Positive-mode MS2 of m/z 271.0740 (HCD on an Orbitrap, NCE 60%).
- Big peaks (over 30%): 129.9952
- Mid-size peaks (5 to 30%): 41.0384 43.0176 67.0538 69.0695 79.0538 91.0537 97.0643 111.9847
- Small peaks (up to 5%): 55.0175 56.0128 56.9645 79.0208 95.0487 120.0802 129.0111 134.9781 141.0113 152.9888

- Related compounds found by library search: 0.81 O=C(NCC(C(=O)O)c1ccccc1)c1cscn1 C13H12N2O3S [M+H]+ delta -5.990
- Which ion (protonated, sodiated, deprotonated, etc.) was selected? [M+H]+
- Anyone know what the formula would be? C11H14N2O4S
- Ion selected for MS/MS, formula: C11H15N2O4S+
- What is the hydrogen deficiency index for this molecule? 6
- Assigned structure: O=C(NCC1(C(=O)O)CCOCC1)c1cscn1
